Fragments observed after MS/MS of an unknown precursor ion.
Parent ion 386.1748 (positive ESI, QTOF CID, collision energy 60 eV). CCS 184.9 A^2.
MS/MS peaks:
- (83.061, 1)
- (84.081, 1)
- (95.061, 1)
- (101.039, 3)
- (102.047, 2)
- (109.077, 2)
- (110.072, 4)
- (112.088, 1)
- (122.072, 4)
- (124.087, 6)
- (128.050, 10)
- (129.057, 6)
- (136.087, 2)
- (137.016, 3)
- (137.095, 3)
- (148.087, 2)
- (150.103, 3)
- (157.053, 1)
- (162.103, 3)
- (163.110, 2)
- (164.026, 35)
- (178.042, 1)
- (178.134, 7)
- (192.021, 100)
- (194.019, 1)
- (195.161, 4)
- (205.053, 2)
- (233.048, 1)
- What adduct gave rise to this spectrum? [M+H]+
- Formula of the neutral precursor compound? C20H24ClN5O
- Candidate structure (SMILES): Cc1cc(N2CCCC(NC(=O)c3c(C)[nH]c4ccc(Cl)cc34)C2)n(C)n1
